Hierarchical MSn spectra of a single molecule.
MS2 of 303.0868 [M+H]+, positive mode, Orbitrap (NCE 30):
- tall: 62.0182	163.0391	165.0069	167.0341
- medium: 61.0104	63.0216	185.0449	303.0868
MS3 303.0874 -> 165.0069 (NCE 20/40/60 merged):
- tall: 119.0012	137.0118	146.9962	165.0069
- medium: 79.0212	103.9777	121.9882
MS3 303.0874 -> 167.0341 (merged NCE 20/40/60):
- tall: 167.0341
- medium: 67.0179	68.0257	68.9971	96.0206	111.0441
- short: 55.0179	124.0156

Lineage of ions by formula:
C16H15O6+ -(C8H8O2)-> C8H7O4+
Which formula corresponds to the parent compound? C16H14O6. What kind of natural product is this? Shikimates and Phenylpropanoids / Flavonoids. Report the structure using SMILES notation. COc1cc(O)c2c(c1)OC(c1cc(O)cc(O)c1)CC2=O. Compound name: Blumeatin. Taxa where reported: Vitex agnus-castus, Dodonaea viscosa.
